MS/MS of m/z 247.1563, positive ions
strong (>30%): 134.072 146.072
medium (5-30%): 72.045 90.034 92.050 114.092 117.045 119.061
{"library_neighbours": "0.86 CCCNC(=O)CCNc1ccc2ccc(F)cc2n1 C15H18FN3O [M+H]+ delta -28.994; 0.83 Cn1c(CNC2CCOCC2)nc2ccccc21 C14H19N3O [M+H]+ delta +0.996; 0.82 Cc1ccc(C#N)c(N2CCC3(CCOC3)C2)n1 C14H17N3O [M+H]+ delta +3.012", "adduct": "[M+H]+", "neutral_mass": "246.1481", "formula": "C13H18N4O", "fragments": "146.072 C8H8N3+; 134.072 C7H8N3+; 119.061 C7H7N2+; 117.045 C7H5N2+; 114.092 C6H12NO+; 92.050 C6H6N+; 90.034 C6H4N+; 72.045 C3H6NO+", "groups": "amide, nitrile, pyridine", "smiles": "CCCNC(=O)CCNc1nc(C)ccc1C#N", "instrument": "Bruker timsTOF Pro 2", "collision_energy": "40 eV"}
